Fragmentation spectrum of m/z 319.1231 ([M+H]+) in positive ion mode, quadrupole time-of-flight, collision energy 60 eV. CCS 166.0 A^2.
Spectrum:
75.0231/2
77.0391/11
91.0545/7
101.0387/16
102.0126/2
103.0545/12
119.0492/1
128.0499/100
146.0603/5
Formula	C15H18N4O2S
Smiles	CC1(C)COC(c2ccccc2)CN1C(=O)Nc1nncs1
